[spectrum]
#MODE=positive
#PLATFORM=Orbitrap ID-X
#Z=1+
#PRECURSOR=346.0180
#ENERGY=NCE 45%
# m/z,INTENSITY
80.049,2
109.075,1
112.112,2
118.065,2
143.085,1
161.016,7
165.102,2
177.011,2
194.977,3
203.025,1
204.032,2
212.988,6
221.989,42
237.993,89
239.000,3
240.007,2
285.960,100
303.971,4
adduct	[M+H]+
neutral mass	345.0106
formula	C13H13Cl2N3O2S
smiles	CC(C)S(=O)(=O)c1ccccc1Nc1nc(Cl)ncc1Cl
